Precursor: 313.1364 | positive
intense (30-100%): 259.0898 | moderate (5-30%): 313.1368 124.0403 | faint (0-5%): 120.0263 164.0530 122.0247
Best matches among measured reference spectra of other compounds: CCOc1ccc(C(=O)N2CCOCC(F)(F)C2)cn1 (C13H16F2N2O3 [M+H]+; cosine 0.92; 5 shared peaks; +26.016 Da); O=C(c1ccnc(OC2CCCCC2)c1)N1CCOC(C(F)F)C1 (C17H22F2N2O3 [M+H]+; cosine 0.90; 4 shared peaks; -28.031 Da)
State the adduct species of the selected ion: [M+H]+
Neutral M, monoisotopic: 312.1285
State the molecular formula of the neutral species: C15H18F2N2O3
Identify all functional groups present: amide, pyridine
Structure, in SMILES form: O=C(c1ccc(OCC2CC2)nc1)N1CCOCC(F)(F)C1
Instrument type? Bruker timsTOF Pro 2
CE: stepped 20/40/60 eV
Collision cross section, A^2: 173.1
